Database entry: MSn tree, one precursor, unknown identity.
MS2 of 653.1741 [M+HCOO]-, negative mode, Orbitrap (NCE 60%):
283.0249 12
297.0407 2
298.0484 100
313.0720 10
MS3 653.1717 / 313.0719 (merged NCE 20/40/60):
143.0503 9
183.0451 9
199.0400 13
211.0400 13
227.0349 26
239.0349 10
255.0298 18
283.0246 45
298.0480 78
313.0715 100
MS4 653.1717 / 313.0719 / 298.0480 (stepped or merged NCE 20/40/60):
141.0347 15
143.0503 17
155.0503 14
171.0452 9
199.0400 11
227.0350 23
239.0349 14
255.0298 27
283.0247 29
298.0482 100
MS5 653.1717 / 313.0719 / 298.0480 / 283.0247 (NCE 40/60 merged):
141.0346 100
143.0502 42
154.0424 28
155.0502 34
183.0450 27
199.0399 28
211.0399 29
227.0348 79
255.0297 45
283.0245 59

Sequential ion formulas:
C29H33O17-, minus C12H20O11 gives C17H13O6-, minus CH3 gives C16H10O6-, minus CH3 gives C15H7O6-
Question: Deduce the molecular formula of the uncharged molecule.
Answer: C28H32O15
Question: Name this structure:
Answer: Kakkalide
Question: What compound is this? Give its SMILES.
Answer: COc1ccc(-c2coc3cc(OC4OC(COC5OCC(O)C(O)C5O)C(O)C(O)C4O)c(OC)c(O)c3c2=O)cc1
Question: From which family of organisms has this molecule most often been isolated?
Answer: Fabaceae
